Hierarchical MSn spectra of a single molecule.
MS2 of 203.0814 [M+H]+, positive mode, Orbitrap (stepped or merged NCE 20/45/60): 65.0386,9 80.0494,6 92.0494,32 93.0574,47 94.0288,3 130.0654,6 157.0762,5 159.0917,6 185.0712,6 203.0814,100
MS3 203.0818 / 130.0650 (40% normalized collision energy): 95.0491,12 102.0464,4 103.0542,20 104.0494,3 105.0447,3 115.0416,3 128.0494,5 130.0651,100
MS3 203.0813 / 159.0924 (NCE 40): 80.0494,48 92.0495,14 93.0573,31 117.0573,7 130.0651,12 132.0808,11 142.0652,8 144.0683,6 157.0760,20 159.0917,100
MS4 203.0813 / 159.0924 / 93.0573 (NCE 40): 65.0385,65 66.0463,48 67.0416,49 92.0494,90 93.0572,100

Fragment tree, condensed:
C11H11N2O2+, minus CO2 gives C10H11N2+, minus C4H4N gives C6H7N+
FORMULA: C11H10N2O2
SMILES: c1ccc(C(=O)O)n1Cc1cccnc1
